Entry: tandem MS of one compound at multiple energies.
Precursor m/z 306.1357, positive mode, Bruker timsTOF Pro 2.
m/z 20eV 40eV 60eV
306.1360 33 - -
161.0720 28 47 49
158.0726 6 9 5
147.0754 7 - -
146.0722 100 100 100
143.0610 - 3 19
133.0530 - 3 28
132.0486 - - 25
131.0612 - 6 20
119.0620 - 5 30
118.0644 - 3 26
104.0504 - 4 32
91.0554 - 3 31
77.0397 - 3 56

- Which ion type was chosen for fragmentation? [M+H]+
- Label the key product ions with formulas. 161.0720 C9H9N2O+; 146.0722 C8H8N3+; 143.0610 C9H7N2+; 131.0612 C8H7N2+; 119.0620 C7H7N2+; 118.0644 C8H8N+; 104.0504 C7H6N+; 91.0554 C7H7+
- Which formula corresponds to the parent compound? C17H15N5O
- SMILES: O=C1NCc2ccc(NCc3ncnn3-c3ccccc3)cc21
